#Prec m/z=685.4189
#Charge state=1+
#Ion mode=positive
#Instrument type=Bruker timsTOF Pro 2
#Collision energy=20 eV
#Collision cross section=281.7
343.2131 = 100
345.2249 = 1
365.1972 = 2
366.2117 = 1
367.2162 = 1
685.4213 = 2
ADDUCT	[2M+H]+
FORMULA	C19H26N4O2
